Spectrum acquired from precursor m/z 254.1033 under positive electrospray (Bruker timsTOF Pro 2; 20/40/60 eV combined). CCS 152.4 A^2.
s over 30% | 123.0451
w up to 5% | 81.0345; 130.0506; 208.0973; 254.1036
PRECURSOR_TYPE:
[M+H]+
What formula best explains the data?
C12H15NO5
Which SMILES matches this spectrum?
Cc1cc(C(=O)N2CCOC(C(=O)O)C2)c(C)o1
